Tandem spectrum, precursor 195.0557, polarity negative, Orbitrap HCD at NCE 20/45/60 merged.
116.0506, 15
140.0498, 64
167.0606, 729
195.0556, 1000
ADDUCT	[M-H]-
NEUTRAL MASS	196.0637
CANDIDATE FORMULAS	C7H8F4N2 (+3.1 ppm), C12H8N2O (-3.5 ppm), C5H5FN8 (+4.4 ppm); 4 CHNOPSFCl formulas within 5 ppm
FORMULA	C12H8N2O
FRAGMENTS	167.0606 C11H7N2-
RDBE	10
SMILES	O=Cc1nccc2c1[nH]c1ccccc12
NAME	9H-pyrido[3,4-b]indole-1-carbaldehyde
